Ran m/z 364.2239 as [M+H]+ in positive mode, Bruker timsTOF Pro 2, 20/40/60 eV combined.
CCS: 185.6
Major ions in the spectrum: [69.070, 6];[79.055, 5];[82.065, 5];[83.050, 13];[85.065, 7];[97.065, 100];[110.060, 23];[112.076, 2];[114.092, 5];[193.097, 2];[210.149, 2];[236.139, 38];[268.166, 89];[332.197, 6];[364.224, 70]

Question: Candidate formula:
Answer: C19H29N3O4
Question: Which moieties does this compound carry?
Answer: amide, methoxy, piperidine
Question: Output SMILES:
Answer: COC1(c2nc(C3CCOCC3)no2)CCN(C(=O)C2CC2(C)C)CC1
